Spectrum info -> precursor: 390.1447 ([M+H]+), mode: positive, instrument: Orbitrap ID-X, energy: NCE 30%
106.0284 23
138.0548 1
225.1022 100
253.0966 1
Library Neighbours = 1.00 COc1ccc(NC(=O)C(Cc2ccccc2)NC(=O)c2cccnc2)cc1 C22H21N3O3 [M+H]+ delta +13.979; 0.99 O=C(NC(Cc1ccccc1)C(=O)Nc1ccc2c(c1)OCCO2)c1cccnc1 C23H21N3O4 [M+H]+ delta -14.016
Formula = C22H19N3O4
Fragments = 225.1022 C14H13N2O+, 106.0284 C6H4NO+
Smiles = O=C(NC(Cc1ccccc1)C(=O)Nc1ccc2c(c1)OCO2)c1cccnc1
